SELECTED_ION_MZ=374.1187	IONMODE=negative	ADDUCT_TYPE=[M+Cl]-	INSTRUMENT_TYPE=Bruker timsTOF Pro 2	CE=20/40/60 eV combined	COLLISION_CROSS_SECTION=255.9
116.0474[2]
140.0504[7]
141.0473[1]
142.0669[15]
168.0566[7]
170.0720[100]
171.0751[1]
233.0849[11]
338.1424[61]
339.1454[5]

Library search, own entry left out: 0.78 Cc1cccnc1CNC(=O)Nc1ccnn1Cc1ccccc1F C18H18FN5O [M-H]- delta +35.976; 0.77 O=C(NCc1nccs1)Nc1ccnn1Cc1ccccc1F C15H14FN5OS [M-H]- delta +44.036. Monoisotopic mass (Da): 339.1495. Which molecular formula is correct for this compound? C18H18FN5O. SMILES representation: O=C(NCCc1ccccn1)Nc1ccnn1Cc1ccccc1F. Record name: 3-{1-[(2-fluorophenyl)methyl]-1H-pyrazol-5-yl}-1-[2-(pyridin-2-yl)ethyl]urea.
